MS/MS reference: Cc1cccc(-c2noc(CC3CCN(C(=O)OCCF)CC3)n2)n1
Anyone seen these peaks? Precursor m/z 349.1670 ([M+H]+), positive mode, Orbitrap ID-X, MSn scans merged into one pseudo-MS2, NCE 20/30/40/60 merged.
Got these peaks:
high, over 30%:
82.0649, 134.0712, 196.0968, 214.0976, 285.1347, 329.1608, 349.1668
mid, 5 to 30%:
65.0385, 67.0541, 79.0541, 81.0698, 92.0494, 110.0599, 119.0603, 126.0547, 172.0769
